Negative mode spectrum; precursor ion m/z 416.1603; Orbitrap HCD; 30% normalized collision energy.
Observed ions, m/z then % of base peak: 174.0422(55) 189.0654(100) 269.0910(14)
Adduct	[M-H]-
Neutral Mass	417.1689
Formula	C24H23N3O4
Fragments	269.0910 C15H13N2O3-; 189.0654 C10H9N2O2-; 174.0422 C9H6N2O2-
Smiles	c1cccc(CC(NC(=O)c2cc3ccc(OC)cc3[nH]2)C(=O)NCc2ccco2)c1
